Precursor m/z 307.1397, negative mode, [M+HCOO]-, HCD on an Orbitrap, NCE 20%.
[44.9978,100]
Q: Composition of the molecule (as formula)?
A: C12H22O6
Q: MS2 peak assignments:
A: 44.9978 CHO2-
Q: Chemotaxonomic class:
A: Fatty Acyls / Fatty acyl glycosides
Q: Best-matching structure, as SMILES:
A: CCC=CCCOC1OC(CO)C(O)C(O)C1O
Q: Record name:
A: (z)-3-hexenyl beta-d-glucopyranoside
Q: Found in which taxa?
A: Annona muricata, Saussurea medusa, among others
